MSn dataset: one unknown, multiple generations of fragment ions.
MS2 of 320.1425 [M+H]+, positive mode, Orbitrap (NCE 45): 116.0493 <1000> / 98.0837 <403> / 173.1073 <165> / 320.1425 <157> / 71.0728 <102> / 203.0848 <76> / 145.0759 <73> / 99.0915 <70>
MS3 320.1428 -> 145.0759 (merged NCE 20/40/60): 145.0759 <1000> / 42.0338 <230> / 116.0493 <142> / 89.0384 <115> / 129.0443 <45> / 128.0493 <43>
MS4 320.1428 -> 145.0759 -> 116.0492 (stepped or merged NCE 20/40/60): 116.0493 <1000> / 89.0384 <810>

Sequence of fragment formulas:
C16H22N3O2S+ -(C7H13NO2S)-> C9H9N2+ -(CH3N)-> C8H6N+
{"formula": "C16H21N3O2S", "smiles": "N#Cc1cccc(CN2CCCN(S(=O)(=O)C3CC3)CC2)c1"}
